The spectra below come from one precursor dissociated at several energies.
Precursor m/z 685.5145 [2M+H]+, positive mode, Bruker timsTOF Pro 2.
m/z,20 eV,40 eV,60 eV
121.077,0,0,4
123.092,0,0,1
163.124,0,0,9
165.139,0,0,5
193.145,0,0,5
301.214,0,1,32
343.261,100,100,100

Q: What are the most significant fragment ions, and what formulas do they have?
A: 343.261 C19H31N6+; 301.214 C16H25N6+
Q: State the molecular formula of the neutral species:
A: C19H30N6
Q: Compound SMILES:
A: CC(C)N(C)c1ccc(CN2CCn3c(nnc3C(C)(C)C)C2)cn1
